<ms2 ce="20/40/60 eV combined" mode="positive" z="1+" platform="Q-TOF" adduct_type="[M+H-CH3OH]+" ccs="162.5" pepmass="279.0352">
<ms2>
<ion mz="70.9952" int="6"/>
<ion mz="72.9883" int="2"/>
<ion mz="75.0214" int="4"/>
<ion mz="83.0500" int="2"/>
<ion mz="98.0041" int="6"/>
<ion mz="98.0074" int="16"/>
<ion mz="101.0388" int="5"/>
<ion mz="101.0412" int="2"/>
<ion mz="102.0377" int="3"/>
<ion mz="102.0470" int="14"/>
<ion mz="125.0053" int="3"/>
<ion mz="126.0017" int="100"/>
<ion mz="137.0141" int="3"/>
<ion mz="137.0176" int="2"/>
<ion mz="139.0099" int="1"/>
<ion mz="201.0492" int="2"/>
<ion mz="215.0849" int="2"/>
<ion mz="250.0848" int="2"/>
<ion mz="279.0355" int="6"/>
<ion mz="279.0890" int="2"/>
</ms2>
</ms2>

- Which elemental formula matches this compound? C14H15ClN2O2S
- Which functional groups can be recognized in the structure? amide; methoxy; benzene ring; thiazole; aryl chloride
- Identify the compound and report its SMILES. COCC(NC(=O)c1scnc1C)c1ccc(Cl)cc1
